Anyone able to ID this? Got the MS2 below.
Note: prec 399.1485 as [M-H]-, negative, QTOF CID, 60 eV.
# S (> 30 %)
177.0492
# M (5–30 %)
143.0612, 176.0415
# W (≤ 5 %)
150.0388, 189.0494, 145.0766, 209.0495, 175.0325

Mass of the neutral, [M-H]- basis: 399.1485 + 1.0073 = 400.1558 Da
Searched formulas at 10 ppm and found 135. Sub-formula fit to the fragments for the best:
C17H22F2N4O5 -0.1 ppm, 100%
C14H25N8O2PS -0.3 ppm, 100%
C15H25ClN8OS -0.7 ppm, 100%
C12H20N10O6 -2.4 ppm, 100%
C20H24N4O3S -2.8 ppm, 100%
Fragment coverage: C20H24N4O3S equals C12H20N10O6. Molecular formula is C20H24N4O3S (-2.8 ppm, RDBE 11).
Annotated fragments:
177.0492 C9H9N2S-, loss of C11H14N2O3
176.0415 C9H8N2S-, loss of C11H15N2O3
150.0388 C8H8NS-, loss of C12H15N3O3
143.0612 C9H7N2-, loss of C11H16N2O3S
Proposed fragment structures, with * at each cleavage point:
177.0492 *Sc1nc(C)c(C)c(C)c1C#N
176.0415 *Sc1nc(C)c(C)c(C)c1C#N
150.0388 *Sc1nc(C)c(C)c(C)c1*
143.0612 *c1nc(C)c(C)c(C)c1C#N
Assigned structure C1CCCC2(C1)C(=O)NC(=O)CN2C(=O)CSc1nc(C)c(C)c(C)c1C#N; molecular formula C20H24N4O3S.
